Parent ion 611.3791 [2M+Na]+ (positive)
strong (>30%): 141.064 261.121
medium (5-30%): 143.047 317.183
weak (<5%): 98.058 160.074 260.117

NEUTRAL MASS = 294.1943
FORMULA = C16H26N2O3
SMILES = Cc1ccc(CNC(=O)NCCCO)c(OC(C)(C)C)c1
INSTRUMENT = Bruker timsTOF Pro 2
COLLISION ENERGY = 60 eV
CCS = 251.0
